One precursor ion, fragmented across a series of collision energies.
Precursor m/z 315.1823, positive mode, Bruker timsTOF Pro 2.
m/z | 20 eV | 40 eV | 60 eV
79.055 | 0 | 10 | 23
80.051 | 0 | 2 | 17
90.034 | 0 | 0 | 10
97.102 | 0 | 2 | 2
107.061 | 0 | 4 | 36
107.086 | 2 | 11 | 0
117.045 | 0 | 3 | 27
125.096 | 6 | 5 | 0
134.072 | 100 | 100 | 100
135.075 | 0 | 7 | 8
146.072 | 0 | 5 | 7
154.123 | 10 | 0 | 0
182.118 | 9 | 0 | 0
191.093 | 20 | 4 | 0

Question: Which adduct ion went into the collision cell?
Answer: [M+H]+
Question: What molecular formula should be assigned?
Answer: C17H22N4O2
Question: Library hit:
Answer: 3-cyclopentyl-N-{[(2H-indazol-6-yl)carbamoyl]methyl}propanamide
Question: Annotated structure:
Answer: O=C(CCC1CCCC1)NCC(=O)Nc1ccc2c[nH]nc2c1
